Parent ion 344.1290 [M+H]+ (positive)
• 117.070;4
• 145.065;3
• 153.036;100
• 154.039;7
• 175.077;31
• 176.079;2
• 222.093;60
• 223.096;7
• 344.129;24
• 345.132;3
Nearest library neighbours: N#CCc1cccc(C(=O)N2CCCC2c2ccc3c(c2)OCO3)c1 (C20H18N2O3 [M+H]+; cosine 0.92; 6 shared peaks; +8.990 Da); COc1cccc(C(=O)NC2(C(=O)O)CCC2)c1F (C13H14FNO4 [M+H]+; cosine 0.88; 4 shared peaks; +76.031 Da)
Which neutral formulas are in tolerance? C15H23ClN3O2P (+0.2 ppm), C19H18FNO4 (-0.8 ppm), C9H20Cl2FN9 (+4.2 ppm), C10H17F4N7S (+4.4 ppm), C14H24ClF2NO2S (+9.6 ppm); 68 CHNOPSFCl formulas within 10 ppm
Formula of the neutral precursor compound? C19H18FNO4
Parent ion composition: C19H19FNO4+
What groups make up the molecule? amide; alcohol; benzene ring; pyrrolidine; aryl fluoride
Output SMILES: O=C(c1ccc(CO)c(F)c1)N1CCCC1c1ccc2c(c1)OCO2
MS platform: Bruker timsTOF Pro 2
Collision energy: 20 eV
Collision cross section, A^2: 181.2
